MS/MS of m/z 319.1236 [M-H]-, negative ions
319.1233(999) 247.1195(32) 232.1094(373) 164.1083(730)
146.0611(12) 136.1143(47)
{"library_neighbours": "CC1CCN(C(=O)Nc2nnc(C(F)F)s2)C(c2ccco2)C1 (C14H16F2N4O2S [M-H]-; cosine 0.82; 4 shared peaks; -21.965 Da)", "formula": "C15H20N4O2S", "fragments": "164.1083 C10H14NO-; 136.1143 C9H14N-", "rdbe": "8", "smiles": "CCc1nnc(NC(=O)N2CCC(C)CC2c2ccco2)s1", "instrument": "Bruker timsTOF Pro 2", "collision_energy": "stepped 20/40/60 eV", "ccs": "183.1"}
